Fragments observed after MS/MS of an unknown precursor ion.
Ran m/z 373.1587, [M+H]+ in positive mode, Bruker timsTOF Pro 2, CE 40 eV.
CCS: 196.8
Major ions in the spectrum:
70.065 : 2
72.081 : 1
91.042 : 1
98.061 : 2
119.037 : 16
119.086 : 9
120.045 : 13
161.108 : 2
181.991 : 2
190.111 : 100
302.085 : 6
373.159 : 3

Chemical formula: C20H24N2O3S. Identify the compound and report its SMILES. c1cc(NS(=O)(=O)c2c(C)cc(C)cc2C)ccc1C(=O)N1CCCC1.
